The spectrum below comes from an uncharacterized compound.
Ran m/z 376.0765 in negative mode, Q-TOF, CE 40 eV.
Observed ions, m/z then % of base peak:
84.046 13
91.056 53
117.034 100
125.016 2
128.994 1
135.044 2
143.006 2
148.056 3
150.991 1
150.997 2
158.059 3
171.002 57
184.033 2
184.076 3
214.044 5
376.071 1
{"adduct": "[M-H]-", "neutral_mass": "377.0830", "precursor_ion": "C19H16ClFNO4-", "fragments": "214.044 C10H10ClFNO-, 171.002 C8H5ClFO-, 117.034 C8H5O-, 91.056 C7H7-, 84.046 C4H6NO-", "formula": "C19H17ClFNO4", "rdbe": "11", "groups": "carboxylic acid, amide, benzene ring, morpholine, aryl fluoride, aryl chloride", "smiles": "O=C(O)c1ccc(CC(=O)N2CCOC(c3ccc(F)cc3Cl)C2)cc1"}
